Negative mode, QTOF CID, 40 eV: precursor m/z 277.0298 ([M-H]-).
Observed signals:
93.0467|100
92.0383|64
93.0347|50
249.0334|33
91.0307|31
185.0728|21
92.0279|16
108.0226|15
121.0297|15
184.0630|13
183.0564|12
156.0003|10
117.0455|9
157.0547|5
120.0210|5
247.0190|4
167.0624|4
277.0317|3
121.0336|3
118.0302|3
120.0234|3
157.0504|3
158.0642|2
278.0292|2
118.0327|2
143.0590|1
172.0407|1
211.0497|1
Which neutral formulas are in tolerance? C9H11FN2O5S (-0.7 ppm), C12H10N2O4S (+3.4 ppm), C10H12FO6P (+5.5 ppm); 56 CHNOPSFCl formulas within 10 ppm. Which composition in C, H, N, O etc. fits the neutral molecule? C12H10N2O4S. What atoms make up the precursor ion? C12H9N2O4S-. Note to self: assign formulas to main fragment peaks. 93.0467 C5H5N2-, 93.0347 C6H5O-, 92.0383 C5H4N2-. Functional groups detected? sulfonamide, benzene ring, pyridine. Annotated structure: O=S(=O)(Nc1cccnc1)c1ccc2c(c1)OCO2.
